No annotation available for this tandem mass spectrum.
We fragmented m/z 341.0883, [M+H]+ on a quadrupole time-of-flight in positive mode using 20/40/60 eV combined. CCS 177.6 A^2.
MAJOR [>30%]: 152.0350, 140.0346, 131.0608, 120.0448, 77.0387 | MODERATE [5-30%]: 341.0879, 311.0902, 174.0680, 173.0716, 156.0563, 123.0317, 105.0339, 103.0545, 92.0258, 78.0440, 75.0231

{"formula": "C16H12N4O5", "smiles": "O=C(COc1ccc([N+](=O)[O-])cc1)Nc1nonc1-c1ccccc1"}
